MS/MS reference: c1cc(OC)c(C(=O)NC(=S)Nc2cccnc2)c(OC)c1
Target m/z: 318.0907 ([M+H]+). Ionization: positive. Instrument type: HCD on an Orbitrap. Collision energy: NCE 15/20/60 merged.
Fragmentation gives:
[137.0166, 100] = C6H5N2S+ | [182.0812, 90] = C9H12NO3+ | [165.0545, 52] = C9H9O3+ | [318.0909, 12] = C15H16N3O3S+ | [150.0309, 7] = C8H6O3+ | [79.0415, 4] = C5H5N+
